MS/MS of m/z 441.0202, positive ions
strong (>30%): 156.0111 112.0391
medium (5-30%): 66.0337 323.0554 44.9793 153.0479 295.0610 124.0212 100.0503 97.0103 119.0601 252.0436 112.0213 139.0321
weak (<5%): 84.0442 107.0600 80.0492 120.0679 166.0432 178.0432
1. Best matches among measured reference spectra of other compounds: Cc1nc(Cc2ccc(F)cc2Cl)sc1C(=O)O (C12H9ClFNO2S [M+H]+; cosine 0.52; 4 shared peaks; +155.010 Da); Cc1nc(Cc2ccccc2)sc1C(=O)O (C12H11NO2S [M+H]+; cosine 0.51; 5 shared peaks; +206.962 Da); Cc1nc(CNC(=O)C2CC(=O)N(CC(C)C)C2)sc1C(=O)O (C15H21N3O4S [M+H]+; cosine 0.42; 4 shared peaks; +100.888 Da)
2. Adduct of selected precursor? [M+H]+
3. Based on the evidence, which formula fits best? C13H12N8O4S3
4. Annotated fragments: 323.0554 C11H11N6O4S+, 156.0111 C6H6NO2S+, 44.9793 CHS+
5. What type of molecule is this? Beta lactams
6. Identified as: Ceftezole
7. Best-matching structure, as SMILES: O=C(Cn1cnnn1)NC1C(=O)N2C(C(=O)O)=C(CSc3nncs3)CSC12
8. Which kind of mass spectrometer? Orbitrap ID-X, MSn scans merged into one pseudo-MS2
9. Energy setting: stepped or merged NCE 15/20/40/60
